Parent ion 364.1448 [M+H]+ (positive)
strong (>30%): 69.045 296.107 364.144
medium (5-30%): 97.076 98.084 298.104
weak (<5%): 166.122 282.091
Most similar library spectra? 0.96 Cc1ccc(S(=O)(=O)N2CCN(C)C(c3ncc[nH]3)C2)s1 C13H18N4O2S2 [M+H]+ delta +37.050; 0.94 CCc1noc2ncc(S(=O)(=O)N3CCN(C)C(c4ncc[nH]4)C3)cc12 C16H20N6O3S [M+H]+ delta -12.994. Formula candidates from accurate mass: C16H21N5O3S (+2.8 ppm), C22H22NO2P (-3.6 ppm), C21H21N3OS (-8.3 ppm), C16H24F2NO4P (-9.9 ppm); 86 CHNOPSFCl formulas within 10 ppm. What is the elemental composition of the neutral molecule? C16H21N5O3S. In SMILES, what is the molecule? CNC(=O)c1ccc(S(=O)(=O)N2CCN(C)C(c3ncc[nH]3)C2)cc1. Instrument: Bruker timsTOF Pro 2. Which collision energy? 20 eV. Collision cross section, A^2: 187.1.
